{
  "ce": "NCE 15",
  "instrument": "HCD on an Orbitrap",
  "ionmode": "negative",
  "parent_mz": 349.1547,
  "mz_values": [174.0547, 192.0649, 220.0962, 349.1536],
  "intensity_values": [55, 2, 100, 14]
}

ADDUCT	[M-H]-
FORMULA	C21H22N2O3
SMILES	CCOC(=O)C(Cc1c[nH]c2ccccc12)NC(=O)c1ccc(C)cc1
NAME	ethyl 3-indol-3-yl-2-[(4-methylphenyl)carbonylamino]propanoate
